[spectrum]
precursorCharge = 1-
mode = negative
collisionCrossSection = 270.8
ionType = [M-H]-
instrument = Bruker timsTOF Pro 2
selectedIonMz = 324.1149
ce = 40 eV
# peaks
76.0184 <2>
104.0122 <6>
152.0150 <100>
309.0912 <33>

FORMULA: C18H16FN3O2
SMILES: COc1ccc(NC(=O)c2ccc3nc(C)c(C)nc3c2)cc1F
NAME: N-(3-fluoro-4-methoxyphenyl)-2,3-dimethylquinoxaline-6-carboxamide
